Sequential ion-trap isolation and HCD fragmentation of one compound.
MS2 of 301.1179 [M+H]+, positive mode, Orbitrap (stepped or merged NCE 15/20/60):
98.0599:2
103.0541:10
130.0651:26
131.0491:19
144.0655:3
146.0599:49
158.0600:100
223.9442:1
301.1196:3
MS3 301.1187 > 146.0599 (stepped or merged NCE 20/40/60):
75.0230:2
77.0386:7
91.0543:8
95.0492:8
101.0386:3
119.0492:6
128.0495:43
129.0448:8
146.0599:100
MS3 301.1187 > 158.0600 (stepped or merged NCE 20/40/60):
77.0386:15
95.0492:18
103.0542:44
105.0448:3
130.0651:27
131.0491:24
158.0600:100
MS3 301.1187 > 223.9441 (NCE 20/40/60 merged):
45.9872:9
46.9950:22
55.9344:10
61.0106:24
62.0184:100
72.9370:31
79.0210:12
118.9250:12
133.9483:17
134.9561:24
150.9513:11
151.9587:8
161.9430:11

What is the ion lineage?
C16H17N2O4+ -(C7H9NO3)-> C9H8NO+
C16H17N2O4+ -(C6H9NO3)-> C10H8NO+
{"formula": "C16H16N2O4", "smiles": "O=C(O)C1CCC1C(=O)NCc1c[nH]c(=O)c2ccccc12"}
